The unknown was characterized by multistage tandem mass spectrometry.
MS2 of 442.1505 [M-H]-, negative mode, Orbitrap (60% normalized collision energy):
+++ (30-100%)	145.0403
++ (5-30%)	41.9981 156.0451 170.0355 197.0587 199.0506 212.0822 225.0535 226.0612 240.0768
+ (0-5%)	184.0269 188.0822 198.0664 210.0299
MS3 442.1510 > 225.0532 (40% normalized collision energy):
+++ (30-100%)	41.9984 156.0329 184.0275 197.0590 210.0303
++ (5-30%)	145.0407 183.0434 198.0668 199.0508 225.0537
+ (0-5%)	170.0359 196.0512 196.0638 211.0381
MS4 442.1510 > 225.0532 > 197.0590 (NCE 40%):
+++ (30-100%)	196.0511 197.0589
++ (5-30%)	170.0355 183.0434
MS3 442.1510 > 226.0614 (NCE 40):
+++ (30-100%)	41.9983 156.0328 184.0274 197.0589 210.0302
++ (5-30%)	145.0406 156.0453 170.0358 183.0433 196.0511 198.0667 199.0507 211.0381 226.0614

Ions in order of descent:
C24H20N5O4- -(C12H13N2O2)-> C12H7N3O2- -(CO)-> C11H7N3O-
C24H20N5O4- -(C12H12N2O2)-> C12H8N3O2-
Which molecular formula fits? C24H21N5O4
Class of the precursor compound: Organoheterocyclic compounds > Diazanaphthalenes > Benzodiazines
SMILES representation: CC1C(=O)N2c3ccccc3C3(O)CC4C(=O)NC(C)(c5nc6ccccc6c(=O)n54)N1C23
Assigned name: BRD-K35234321-001-01-9
What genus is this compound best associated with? Aspergillus
